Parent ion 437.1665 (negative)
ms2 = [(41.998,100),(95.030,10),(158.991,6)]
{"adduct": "[M-H]-", "formula": "C20H27FN4O4S", "fragments": "95.030 C6H4F-, 41.998 CNO-", "smiles": "c1(C(=O)NCCCN2CCCC(C)C2)nc(CCS(=O)(=O)c2ccc(F)cc2)no1", "name": "3-[2-(4-FLUOROBENZENESULFONYL)ETHYL]-N-[3-(3-METHYLPIPERIDIN-1-YL)PROPYL]-1,2,4-OXADIAZOLE-5-CARBOXAMIDE", "instrument": "Orbitrap ID-X", "collision_energy": "NCE 60"}
